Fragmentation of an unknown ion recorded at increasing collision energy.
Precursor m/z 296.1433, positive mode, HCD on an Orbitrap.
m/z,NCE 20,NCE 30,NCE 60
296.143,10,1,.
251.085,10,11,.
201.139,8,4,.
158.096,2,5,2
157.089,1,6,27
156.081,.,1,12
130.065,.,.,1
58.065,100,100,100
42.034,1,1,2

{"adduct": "[M+H]+", "fragments": "251.085 C12H15N2O2S+, 157.089 C11H11N+, 156.081 C11H10N+, 58.065 C3H8N+", "formula": "C14H21N3O2S", "class": "Tryptamines and derivatives", "smiles": "O=S(=O)(Cc1ccc2[nH]cc(CCN(C)C)c2c1)NC", "name": "sumatriptan"}
